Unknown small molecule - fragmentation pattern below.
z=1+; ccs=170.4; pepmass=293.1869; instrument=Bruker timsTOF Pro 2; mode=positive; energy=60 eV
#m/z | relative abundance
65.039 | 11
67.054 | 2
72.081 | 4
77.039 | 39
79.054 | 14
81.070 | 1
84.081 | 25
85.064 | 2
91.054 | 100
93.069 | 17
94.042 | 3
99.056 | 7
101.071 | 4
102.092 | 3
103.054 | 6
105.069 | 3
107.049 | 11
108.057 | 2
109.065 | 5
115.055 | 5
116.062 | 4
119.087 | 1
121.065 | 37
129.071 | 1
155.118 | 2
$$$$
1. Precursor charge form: [M+H]+
2. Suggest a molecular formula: C16H24N2O3
3. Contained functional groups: urea; benzene ring
4. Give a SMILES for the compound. Cc1ccc(OCC(C)NC(=O)NC2CCOC2C)cc1
